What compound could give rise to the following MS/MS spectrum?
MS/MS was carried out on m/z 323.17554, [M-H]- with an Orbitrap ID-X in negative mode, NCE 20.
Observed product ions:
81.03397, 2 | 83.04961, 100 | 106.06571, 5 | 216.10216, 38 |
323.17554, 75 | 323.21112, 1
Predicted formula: C20H24N2O2. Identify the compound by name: N,N'-bis(3-methylphenyl)hexanediamide. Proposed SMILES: Cc1cccc(NC(=O)CCCCC(=O)Nc2cccc(C)c2)c1.
